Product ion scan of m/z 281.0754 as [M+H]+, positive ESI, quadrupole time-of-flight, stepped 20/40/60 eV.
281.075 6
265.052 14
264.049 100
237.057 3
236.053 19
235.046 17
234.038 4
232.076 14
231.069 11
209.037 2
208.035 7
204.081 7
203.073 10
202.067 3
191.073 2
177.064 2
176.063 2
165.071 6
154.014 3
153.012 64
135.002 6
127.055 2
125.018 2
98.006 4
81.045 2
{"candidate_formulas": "C11H7F3N6 (-1.1 ppm), C16H12N2OS (+3.9 ppm), C15H14ClFO2 (+5.3 ppm); 43 CHNOPSFCl formulas within 10 ppm", "formula": "C16H12N2OS", "neutral_losses": "H3N (ammonia) to 264.049, CH3NO (formamide (or NH3 + CO)) to 236.053", "smiles": "NC(=O)c1cccnc1Sc1ccc2ccccc2c1"}
